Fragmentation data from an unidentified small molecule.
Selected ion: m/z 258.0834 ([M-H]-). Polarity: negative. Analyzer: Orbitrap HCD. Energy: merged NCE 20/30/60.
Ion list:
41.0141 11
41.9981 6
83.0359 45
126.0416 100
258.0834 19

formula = C8H13N5O5
smiles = Nc1nc(N)n(C2OC(CO)C(O)C2O)c(=O)n1
name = 6-Amino-5-azacytidine
